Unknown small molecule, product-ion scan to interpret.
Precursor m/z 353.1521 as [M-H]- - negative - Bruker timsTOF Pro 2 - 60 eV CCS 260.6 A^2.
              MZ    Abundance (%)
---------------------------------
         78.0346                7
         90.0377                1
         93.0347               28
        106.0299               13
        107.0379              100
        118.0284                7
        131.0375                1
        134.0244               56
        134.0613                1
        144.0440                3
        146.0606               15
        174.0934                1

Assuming [M-H]-, subtracting the adduct gives 353.1521 + 1.0073 = 354.1594 Da for the neutral.
Neutral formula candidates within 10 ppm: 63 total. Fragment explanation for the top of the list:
C17H23FN2O5 +0.8 ppm, 100%
C13H22N8O2S +2.1 ppm, 100%
C20H22N2O4 +4.0 ppm, 100%
Fragment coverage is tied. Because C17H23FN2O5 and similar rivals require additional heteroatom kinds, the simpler C20H22N2O4 is chosen (+4.0 ppm; RDBE 11).
So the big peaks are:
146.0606 C9H8NO-, loss of C11H13NO3
134.0244 C7H4NO2-, loss of C13H17NO2
107.0379 C6H5NO-, loss of C14H16NO3
106.0299 C6H4NO-, loss of C14H17NO3
93.0347 C6H5O-, loss of C14H16N2O3
For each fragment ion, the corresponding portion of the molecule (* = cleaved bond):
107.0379 *Nc1ccc(O)c(*)c1
106.0299 *Nc1ccc(O)c(*)c1
93.0347 *c1ccc(O)c(*)c1
Formula C20H22N2O4 - structure O=C(O)c1cc(NC(=O)C2CCCCN2Cc2ccccc2)ccc1O.
